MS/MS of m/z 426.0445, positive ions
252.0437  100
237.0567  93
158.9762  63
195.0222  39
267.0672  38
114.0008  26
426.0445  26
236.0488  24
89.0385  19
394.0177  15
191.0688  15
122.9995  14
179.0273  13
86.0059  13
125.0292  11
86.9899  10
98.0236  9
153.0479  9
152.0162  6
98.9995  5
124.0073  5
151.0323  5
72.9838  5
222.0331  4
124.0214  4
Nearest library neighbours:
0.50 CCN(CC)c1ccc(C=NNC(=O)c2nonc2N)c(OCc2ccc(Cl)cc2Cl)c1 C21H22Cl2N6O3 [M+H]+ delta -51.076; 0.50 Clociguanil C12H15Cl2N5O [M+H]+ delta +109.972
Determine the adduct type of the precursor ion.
[M+H]+
What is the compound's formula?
C18H17Cl2N3O3S
Formula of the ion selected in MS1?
C18H18Cl2N3O3S+
NEUTRAL_LOSSES:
CH4O (methanol) to 394.0177
SMILES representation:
n1(C)c(=O)c2c(SCc3ccc(Cl)cc3Cl)c(COC)cnc2n(C)c1=O
Instrument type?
Orbitrap ID-X, MSn scans merged into one pseudo-MS2
Energy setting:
stepped or merged NCE 20/30/40/60
